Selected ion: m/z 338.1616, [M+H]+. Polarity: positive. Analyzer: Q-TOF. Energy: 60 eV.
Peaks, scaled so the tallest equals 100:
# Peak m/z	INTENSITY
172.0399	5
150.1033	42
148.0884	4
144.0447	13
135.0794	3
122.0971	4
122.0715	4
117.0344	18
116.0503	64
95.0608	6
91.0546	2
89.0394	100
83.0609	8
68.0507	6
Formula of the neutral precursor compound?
C18H19N5O2
2D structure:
CCc1nc2n(n1)CCCC2NC(=O)c1ocnc1-c1ccccc1
